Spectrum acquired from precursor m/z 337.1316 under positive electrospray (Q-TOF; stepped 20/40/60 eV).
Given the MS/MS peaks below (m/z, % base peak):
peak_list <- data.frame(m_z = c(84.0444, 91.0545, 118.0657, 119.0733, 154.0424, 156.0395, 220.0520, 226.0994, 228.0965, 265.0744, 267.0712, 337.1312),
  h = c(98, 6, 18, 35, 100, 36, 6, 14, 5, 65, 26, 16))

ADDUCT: [M+H]+
NEUTRAL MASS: 336.1241
PRECURSOR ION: C17H22ClN2O3+
FRAGMENTS: 265.0744 C13H14ClN2O2+, 154.0424 C8H9ClN+, 119.0733 C8H9N+, 118.0657 C8H8N+, 84.0444 C4H6NO+
DIAGNOSTIC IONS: 91.0545 = benzyl/tropylium
FORMULA: C17H21ClN2O3
RDBE: 8
GROUPS: amide, lactam, benzene ring, morpholine, aryl chloride
SMILES: CC1(C)COC(c2cccc(Cl)c2)CN1C(=O)C1CCC(=O)N1
